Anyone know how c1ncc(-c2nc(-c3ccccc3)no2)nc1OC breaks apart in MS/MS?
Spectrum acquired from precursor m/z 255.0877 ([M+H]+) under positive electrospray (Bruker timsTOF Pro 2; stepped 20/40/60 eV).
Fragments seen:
66.0220 2
67.0298 3
77.0394 7
79.0298 5
81.0454 19
82.0294 11
95.0248 9
109.0401 100
110.0477 48
127.0506 2
134.0352 5
137.0351 9
145.0402 4
162.0301 2
184.0844 4
227.0933 5
255.0881 72
CCS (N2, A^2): 164.1
